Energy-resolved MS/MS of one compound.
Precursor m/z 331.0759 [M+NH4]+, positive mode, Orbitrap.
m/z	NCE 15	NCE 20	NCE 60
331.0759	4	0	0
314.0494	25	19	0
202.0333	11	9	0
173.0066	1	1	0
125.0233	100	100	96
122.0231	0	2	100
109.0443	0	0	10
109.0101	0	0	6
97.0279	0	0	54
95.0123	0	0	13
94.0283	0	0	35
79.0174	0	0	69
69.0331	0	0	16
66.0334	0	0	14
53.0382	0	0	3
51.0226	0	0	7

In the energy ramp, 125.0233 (C6H5O3+) starts as the base peak and 122.0231 (C6H4NO2+) ends as it.
FRAGMENTS: 314.0494 C13H13FNO5S+; 202.0333 C8H9FNO2S+; 125.0233 C6H5O3+; 122.0231 C6H4NO2+; 97.0279 C5H5O2+; 95.0123 C5H3O2+; 94.0283 C5H4NO+; 79.0174 C5H3O+
FORMULA: C13H12FNO5S
SMILES: c1(F)ccc(S(=O)(=O)NCc2ccc(C(=O)O)o2)c(C)c1
